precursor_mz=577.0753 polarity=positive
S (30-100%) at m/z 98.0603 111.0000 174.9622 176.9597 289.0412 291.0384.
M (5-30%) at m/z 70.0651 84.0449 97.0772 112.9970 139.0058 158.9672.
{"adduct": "[2M+H]+", "formula": "C11H13ClN2O3S", "fragments": "174.9622 C6H4ClO2S+; 111.0000 C6H4Cl+; 98.0603 C5H8NO+", "name": "2-chloro-N-[(5-oxopyrrolidin-2-yl)methyl]benzene-1-sulfonamide", "smiles": "O=C1CCC(CNS(=O)(=O)c2ccccc2Cl)N1", "instrument": "Bruker timsTOF Pro 2", "collision_energy": "60 eV", "ccs": "213.6"}
